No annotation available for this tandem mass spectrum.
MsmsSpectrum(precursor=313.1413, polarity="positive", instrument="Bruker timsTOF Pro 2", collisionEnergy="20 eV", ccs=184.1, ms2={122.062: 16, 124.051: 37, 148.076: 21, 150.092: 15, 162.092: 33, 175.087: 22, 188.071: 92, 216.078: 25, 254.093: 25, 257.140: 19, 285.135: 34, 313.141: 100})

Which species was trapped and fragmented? [M+H]+
What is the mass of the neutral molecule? 312.1335
What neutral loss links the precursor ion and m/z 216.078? C4H7N3
Formula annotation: C15H16N6O2
Groups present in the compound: amide; methoxy; benzene ring; pyrazole
Inferred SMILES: COc1ccc(-n2nnc(C(=O)Nc3cnn(C)c3)c2C)cc1
